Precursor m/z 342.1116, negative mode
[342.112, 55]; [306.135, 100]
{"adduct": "[M+Cl]-", "neutral_mass": "307.1433", "formula": "C17H17N5O", "precursor_ion": "C17H17ClN5O-", "fragments": "306.135 C17H16N5O-", "neutral_losses": "ClH (hydrogen chloride) to 306.135", "groups": "amide, benzene ring", "smiles": "O=C(Nc1cccc(-c2ccc3nncn3n2)c1)C1CCCC1", "instrument": "Orbitrap ID-X", "collision_energy": "NCE 15"}
